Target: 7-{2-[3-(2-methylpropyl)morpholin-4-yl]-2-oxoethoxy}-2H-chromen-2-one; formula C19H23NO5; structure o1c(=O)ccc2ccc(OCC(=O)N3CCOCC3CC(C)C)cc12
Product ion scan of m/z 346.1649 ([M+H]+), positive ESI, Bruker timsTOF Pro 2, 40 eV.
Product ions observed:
175.040  999 = C10H7O3+ | 85.053  547 = C4H7NO+ | 170.118  358 = C9H16NO2+ | 100.076  351 = C5H10NO+ | 86.061  254 = C4H8NO+ | 145.029  250 = C9H5O2+ | 147.045  211 = C9H7O2+ | 129.079  145 = C6H11NO2+
